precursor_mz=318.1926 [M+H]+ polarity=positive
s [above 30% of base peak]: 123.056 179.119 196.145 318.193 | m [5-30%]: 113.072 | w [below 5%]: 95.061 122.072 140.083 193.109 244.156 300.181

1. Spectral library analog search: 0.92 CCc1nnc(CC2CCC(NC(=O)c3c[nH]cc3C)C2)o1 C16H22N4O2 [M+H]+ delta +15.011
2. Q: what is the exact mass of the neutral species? 317.1852
3. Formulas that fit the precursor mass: C16H23N5O2 (+0.5 ppm), C11H23F4N5O (+4.6 ppm), C15H27NO6 (+4.7 ppm); 14 CHNOPSFCl formulas within 10 ppm
4. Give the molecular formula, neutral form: C16H23N5O2
5. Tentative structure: CCc1nnc(CC2CCC(NC(=O)c3n[nH]c(C)c3C)C2)o1
6. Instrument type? Bruker timsTOF Pro 2
7. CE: stepped 20/40/60 eV
8. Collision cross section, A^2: 177.0
